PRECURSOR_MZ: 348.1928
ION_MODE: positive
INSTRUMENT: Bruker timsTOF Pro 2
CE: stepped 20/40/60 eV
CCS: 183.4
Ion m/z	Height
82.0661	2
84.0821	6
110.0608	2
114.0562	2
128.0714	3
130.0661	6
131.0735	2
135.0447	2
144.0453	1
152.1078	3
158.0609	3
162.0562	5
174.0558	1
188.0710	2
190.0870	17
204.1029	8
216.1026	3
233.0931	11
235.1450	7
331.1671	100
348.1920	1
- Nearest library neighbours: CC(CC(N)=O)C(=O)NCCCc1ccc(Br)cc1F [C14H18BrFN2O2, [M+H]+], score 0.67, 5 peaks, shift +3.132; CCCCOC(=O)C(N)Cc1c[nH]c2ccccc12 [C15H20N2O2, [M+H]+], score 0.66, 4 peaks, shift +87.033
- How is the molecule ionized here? [M+H]+
- Candidate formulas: C18H25N3O4 (+2.9 ppm), C12H27F2N3O6 (-3.7 ppm), C18H28ClF2NO (+8.0 ppm); 35 CHNOPSFCl formulas within 10 ppm
- What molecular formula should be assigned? C18H25N3O4
- Characteristic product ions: 84.0821 = tetrahydropyridinium (piperidine type)
- Which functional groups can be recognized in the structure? ester, amide, methoxy, aniline nitrogen, benzene ring, piperidine
- Structure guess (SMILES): COC(=O)c1cccc(NC2CCN(C(=O)C(C)CC(N)=O)CC2)c1
